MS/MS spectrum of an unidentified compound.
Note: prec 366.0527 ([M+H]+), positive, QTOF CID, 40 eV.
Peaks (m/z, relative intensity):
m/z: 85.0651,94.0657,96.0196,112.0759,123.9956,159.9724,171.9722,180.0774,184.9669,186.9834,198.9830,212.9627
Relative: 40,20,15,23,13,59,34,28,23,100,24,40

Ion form [M+H]+; neutral M computed as 366.0527 - 1.0073 = 365.0454.
The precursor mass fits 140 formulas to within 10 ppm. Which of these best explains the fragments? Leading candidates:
C13H11F4N3O3S -0.8 ppm, 100%
C10H10ClF2N7O4 +0.9 ppm, 100%
C12H14Cl2FN5O3 -1.0 ppm, 100%
C12H12N7O3PS -1.6 ppm, 100%
C15H13Cl2N5O2 +2.2 ppm, 100%
Coverage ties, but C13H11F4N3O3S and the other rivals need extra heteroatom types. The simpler C15H13Cl2N5O2 is right (+2.2 ppm; RDBE 11).
Interpretation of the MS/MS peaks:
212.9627 C8H3Cl2N2O+, loss of C7H11N3O
186.9834 C7H5Cl2N2+, loss of C8H9N3O2
184.9669 C7H3Cl2N2+, loss of C8H11N3O2
85.0651 C5H9O+, loss of C10H5Cl2N5O
Assign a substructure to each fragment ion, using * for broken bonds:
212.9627 *c1nc(-c2c(Cl)cccc2Cl)no1
85.0651 *CC1(C)COC1
It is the C15H13Cl2N5O2 compound drawn as CC1(Cn2cc(-c3nc(-c4c(Cl)cccc4Cl)no3)nn2)COC1.
Isomeric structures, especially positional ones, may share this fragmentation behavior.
